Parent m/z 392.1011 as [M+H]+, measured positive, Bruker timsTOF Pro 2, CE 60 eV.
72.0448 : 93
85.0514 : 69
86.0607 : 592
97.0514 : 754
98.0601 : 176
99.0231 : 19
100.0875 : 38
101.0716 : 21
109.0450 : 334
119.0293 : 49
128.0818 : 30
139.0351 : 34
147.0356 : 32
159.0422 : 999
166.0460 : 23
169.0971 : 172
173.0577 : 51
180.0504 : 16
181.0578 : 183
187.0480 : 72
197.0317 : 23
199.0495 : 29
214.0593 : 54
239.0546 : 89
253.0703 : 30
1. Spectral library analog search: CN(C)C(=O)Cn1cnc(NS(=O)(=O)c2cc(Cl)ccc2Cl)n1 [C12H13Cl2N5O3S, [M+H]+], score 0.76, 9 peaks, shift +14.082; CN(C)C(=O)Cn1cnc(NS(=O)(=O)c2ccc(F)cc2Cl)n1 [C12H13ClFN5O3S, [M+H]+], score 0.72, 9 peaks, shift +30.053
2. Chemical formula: C14H16F3N5O3S
3. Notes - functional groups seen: amide, sulfonamide, benzene ring, trifluoromethyl
4. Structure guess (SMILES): Cc1cc(C(F)(F)F)ccc1S(=O)(=O)Nc1ncn(CC(=O)N(C)C)n1
5. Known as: N,N-dimethyl-2-{3-[2-methyl-4-(trifluoromethyl)benzenesulfonamido]-1H-1,2,4-triazol-1-yl}acetamide
